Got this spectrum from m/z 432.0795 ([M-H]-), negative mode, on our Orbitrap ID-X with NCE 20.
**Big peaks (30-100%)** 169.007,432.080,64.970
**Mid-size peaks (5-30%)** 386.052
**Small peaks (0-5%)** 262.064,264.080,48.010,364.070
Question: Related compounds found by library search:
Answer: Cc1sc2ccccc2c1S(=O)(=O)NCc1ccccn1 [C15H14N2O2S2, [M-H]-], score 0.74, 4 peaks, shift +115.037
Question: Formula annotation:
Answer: C18H19N5O4S2
Question: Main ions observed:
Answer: 64.970 HO2S-
Question: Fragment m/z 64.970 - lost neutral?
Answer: C18H17N5O2S
Question: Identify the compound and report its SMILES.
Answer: Cc1sc(-c2nnc(C(=O)N3CCCC3)o2)cc1S(=O)(=O)NCc1cccnc1
Question: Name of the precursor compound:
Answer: 2-METHYL-N-[(PYRIDIN-3-YL)METHYL]-5-[5-(PYRROLIDINE-1-CARBONYL)-1,3,4-OXADIAZOL-2-YL]THIOPHENE-3-SULFONAMIDE
